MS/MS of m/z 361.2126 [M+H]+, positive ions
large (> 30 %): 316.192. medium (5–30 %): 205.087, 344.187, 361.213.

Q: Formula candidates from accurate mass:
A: C20H34ClFS (-0.2 ppm), C20H28N2O4 (+1.2 ppm), C17H32ClF3O2 (+2.9 ppm), C15H29ClN6O2 (+3.5 ppm); 40 CHNOPSFCl formulas within 10 ppm
Q: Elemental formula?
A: C20H28N2O4
Q: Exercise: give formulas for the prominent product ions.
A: 344.187 C20H26NO4+, 316.192 C19H26NO3+, 205.087 C12H13O3+
Q: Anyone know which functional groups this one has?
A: amide; benzene ring
Q: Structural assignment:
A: NC(=O)C1CCC(CNC(=O)c2cccc(OCC3CCCO3)c2)CC1
Q: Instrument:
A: Bruker timsTOF Pro 2
Q: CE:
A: 20 eV
Q: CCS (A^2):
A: 194.4
